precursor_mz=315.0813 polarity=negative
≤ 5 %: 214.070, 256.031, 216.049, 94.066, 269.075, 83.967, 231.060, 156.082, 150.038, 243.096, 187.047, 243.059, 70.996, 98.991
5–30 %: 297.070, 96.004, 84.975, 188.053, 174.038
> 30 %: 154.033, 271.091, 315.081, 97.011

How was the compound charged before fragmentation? [M-H]-. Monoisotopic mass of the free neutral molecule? 316.0882. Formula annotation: C16H16N2O3S. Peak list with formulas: 297.070 C16H13N2O2S-; 271.091 C15H15N2OS-; 174.038 C10H8NS-. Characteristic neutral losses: H2O (water) to 297.070; CO2 (carbon dioxide) to 271.091. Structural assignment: Cc1ccccc1-c1nc(C(=O)N(CC(=O)O)C2CC2)cs1. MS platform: Bruker timsTOF Pro 2. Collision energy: stepped 20/40/60 eV. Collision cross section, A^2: 181.1.
